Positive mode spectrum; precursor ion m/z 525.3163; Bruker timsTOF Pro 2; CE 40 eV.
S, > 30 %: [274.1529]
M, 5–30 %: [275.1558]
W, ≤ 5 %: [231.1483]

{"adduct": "[2M+Na]+", "neutral_mass": "251.1634", "formula": "C13H21N3O2", "precursor_ion": "C26H42N6NaO4+", "fragments": "274.1529 C13H21N3NaO2+"}
